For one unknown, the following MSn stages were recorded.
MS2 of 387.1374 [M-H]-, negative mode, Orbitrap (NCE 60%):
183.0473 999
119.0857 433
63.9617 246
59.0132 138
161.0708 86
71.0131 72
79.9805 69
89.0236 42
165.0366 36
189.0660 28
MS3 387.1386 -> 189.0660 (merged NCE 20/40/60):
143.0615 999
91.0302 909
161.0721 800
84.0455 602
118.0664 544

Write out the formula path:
C20H23N2O4S- -(C10H14O2S)-> C10H9N2O2-
formula: C20H24N2O4S
smiles: COc1ccc(NS(=O)(=O)c2c(C)cc(C)cc2C)cc1N1CCCC1=O
